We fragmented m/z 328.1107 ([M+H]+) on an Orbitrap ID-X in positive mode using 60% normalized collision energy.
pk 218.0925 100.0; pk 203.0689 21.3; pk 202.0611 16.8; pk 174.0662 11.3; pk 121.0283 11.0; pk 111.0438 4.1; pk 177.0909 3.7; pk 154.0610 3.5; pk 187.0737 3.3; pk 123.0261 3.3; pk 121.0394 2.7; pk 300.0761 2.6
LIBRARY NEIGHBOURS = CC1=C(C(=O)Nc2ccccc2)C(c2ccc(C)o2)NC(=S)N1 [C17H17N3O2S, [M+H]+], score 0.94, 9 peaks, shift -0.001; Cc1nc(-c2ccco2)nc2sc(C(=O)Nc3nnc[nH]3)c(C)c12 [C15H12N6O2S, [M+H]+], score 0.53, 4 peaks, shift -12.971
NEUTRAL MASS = 327.1041
FORMULA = C17H17N3O2S
FRAGMENTS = 218.0925 C11H12N3O2+, 203.0689 C10H9N3O2+, 202.0611 C10H8N3O2+, 187.0737 C10H9N3O+, 174.0662 C9H8N3O+, 123.0261 C7H7S+
GROUPS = methoxy; benzene ring; thiophene; pyrimidine
SMILES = c12cc(OC)c(OC)cc1c(N1CCc3sccc3C1)ncn2
